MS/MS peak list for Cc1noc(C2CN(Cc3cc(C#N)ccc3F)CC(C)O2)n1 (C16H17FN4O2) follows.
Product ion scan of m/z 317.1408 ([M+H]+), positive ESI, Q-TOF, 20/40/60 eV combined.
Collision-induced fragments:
s [over 30%]: 134.0411 [C8H5FN+],317.1418 [C16H18FN4O2+],233.1093 [C13H14FN2O+]. m [5 to 30%]: 107.0300 [C7H4F+],203.0988 [C12H12FN2+],205.1143 [C12H14FN2+]. w [up to 5%]: 259.0979.
